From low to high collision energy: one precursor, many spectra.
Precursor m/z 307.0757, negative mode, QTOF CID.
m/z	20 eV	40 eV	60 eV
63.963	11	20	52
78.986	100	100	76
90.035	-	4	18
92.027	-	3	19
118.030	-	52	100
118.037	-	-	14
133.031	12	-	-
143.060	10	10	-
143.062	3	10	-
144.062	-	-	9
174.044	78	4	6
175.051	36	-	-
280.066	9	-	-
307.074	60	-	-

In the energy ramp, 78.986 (CH3O2S-) starts as the base peak and 118.030 (C7H4NO-) ends as it.
Which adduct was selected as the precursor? [M-H]-. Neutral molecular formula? C14H16N2O4S. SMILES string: CS(=O)(=O)C1CCN(C(=O)Cc2noc3ccccc23)C1.
